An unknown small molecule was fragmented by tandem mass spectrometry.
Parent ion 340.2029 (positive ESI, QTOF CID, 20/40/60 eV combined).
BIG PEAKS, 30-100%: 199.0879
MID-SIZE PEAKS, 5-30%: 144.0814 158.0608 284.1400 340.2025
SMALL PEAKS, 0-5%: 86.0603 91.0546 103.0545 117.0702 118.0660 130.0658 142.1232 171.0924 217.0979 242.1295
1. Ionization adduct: [M+H]+
2. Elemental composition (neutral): C20H25N3O2
3. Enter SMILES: C1OCCN(C(=O)c2nc(-c3cccc(C)c3)[nH]c2C)C1CC1CC1
